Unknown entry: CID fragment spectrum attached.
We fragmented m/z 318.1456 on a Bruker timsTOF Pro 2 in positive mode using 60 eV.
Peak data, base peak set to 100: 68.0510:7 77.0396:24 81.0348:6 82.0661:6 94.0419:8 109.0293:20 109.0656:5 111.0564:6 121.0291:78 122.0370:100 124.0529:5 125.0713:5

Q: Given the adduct [M+H]+, what is the neutral mass? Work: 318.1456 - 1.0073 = 317.1383 Da.
Formula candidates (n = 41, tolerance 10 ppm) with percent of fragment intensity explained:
C9H19N9O2S +0.3 ppm, 100%
C13H20FN3O5 -1.2 ppm, 100%
C16H19N3O4 +2.4 ppm, 100%
C11H20ClN7O2 +5.1 ppm, 100%
C16H20ClN5 -7.6 ppm, 100%
Coverage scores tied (C16H19N3O4, C16H20ClN5); formula set to C16H19N3O4 (+2.4 ppm, RDBE 9).
Reading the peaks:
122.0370 C5H4N3O+, loss of C11H16O3
121.0291 C7H5O2+, loss of C9H15N3O2
109.0293 C6H5O2+, loss of C10H15N3O2
94.0419 C4H4N3+, loss of C12H16O4
81.0348 C5H5O+, loss of C11H15N3O3
77.0396 C6H5+, loss of C10H15N3O4; phenyl
68.0510 C4H6N+, loss of C12H14N2O4
Fragment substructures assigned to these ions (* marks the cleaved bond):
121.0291 *Oc1ccccc1OC
109.0293 *Oc1ccccc1O*
77.0396 *c1ccccc1*
68.0510 *C1CCN(*)C1
Verdict: 2-(2-methoxyphenoxy)-1-[3-(3-methyl-1,2,4-oxadiazol-5-yl)pyrrolidin-1-yl]ethan-1-one, formula C16H19N3O4, SMILES COc1ccccc1OCC(=O)N1CCC(c2nc(C)no2)C1.
